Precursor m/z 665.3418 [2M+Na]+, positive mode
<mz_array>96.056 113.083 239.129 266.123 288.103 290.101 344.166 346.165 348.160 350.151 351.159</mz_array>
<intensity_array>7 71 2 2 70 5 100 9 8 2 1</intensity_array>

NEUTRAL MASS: 321.1763
FORMULA: C18H27NO2S
RDBE: 6
NAME: N-{3-[(2-methylpropane-2-sulfinyl)methyl]phenyl}cyclohexanecarboxamide
SMILES: CC(C)(C)S(=O)Cc1cccc(NC(=O)C2CCCCC2)c1
INSTRUMENT: Bruker timsTOF Pro 2
COLLISION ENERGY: 40 eV
CCS: 254.7
